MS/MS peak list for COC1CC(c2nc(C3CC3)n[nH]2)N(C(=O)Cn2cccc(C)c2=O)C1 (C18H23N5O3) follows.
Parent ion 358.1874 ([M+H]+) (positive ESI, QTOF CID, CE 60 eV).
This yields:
(78.0343, 34);
(82.0404, 40);
(92.0498, 1000);
(94.0658, 248);
(100.0764, 29);
(110.0721, 356);
(122.0608, 669);
(136.0878, 68);
(150.0561, 131);
(160.0882, 57)
Ion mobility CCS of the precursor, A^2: 181.7
